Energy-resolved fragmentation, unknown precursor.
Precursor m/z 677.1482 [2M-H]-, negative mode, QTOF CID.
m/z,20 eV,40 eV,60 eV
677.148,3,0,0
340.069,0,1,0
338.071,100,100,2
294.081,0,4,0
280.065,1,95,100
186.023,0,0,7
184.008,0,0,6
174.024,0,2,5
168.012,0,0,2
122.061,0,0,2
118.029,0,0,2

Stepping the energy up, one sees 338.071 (C15H16NO6S-) lose its lead to 280.065 (C13H14NO4S-).
FRAGMENTS: 338.071 C15H16NO6S-; 280.065 C13H14NO4S-
FORMULA: C15H17NO6S
SMILES: Cc1cc(S(=O)(=O)NCc2cccc(OCC(=O)O)c2)c(C)o1
